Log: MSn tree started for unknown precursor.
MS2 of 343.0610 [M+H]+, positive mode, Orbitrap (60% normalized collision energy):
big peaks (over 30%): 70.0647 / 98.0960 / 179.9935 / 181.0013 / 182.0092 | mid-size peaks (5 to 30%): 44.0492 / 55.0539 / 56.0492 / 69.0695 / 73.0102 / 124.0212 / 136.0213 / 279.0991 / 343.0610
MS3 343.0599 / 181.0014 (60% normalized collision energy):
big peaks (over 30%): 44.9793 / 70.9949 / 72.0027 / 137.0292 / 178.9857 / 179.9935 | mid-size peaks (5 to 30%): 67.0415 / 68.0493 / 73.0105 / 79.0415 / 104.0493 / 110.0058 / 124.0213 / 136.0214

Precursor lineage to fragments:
C14H19N2O2S3+, minus C6H12NO2S gives C8H7NS2+
FORMULA: C14H18N2O2S3
SMILES: Cc1csc(-c2csc(S(=O)(=O)N3CCCCCC3)c2)n1
NAME: 1-{[4-(4-METHYL-1,3-THIAZOL-2-YL)THIOPHEN-2-YL]SULFONYL}AZEPANE
